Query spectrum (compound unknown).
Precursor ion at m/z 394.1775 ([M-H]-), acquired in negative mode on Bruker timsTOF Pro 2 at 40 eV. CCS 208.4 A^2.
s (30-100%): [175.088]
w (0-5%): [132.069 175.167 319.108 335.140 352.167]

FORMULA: C22H25N3O4
GROUPS: amide, methoxy, benzene ring
SMILES: COc1ccc(C(CC(=O)Nc2ccc3c(c2)CCN3C(C)=O)NC(C)=O)cc1
